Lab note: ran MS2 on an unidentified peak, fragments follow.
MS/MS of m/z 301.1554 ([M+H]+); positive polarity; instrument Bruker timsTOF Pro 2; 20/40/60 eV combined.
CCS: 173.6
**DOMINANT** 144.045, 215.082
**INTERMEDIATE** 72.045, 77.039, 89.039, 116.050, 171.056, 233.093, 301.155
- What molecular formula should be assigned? C17H20N2O3
- Suggested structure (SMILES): CCC1(C)COCCN1C(=O)c1cc(-c2ccccc2)no1
- Name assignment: 3-ethyl-3-methyl-4-(3-phenyl-1,2-oxazole-5-carbonyl)morpholine
